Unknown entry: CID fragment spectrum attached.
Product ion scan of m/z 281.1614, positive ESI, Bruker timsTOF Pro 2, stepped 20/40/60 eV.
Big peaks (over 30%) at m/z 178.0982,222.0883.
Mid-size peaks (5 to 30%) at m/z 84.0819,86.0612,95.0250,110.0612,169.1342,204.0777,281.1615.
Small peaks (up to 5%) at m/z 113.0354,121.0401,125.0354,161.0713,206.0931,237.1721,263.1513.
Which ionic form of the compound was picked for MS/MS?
[M+H]+
Candidate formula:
C13H20N4O3
What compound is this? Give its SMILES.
CCN(C)C(=O)N1CCC(n2ccc(C(=O)O)n2)CC1
